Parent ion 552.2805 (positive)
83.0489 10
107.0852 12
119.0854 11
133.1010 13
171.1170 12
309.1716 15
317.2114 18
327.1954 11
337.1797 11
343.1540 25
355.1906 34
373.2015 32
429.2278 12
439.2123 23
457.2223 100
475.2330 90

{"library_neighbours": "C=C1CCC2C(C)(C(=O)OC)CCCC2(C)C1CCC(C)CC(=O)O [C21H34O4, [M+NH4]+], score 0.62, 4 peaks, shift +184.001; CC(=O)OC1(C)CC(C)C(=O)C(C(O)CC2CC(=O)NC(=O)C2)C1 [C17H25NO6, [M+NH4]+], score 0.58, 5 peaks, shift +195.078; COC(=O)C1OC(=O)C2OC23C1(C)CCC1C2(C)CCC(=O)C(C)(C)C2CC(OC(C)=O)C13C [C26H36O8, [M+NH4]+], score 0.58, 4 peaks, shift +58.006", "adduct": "[M+NH4]+", "candidate_formulas": "C22H37ClF2N8OS (-0.2 ppm), C28H38O10 (+0.3 ppm), C17H31F5N10O4 (+3.2 ppm), C22H39F5N4OS2 (-3.5 ppm); 166 CHNOPSFCl formulas within 5 ppm", "formula": "C28H38O10", "class": "Steroid lactones", "groups": "ester; lactone; ketone; alcohol; methoxy", "smiles": "C=C1CC2C3(C)C(O)CC(=O)C(C)(C)C3C(O)C(OC(C)=O)C2(C)C2C(=O)OC(C)(C(=O)OC)C(=O)C12C", "instrument": "Orbitrap ID-X", "collision_energy": "NCE 15/20/60 merged"}
